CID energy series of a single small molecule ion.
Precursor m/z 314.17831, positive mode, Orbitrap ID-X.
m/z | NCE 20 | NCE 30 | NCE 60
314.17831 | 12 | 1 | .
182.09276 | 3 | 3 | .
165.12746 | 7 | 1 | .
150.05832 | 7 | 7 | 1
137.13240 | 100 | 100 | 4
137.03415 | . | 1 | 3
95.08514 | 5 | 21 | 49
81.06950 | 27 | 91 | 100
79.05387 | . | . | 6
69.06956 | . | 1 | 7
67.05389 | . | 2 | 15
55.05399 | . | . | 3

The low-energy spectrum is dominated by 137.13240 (C10H17+), the high-energy spectrum by 81.06950 (C6H9+).
Question: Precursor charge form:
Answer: [M+H]+
Question: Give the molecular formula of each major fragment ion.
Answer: 137.13240 C10H17+, 95.08514 C7H11+, 81.06950 C6H9+, 67.05389 C5H7+
Question: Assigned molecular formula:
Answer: C16H27NO3S
Question: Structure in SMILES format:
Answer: O=C(NC1CCS(=O)(=O)CC1)C1CCC2CCCCC2C1
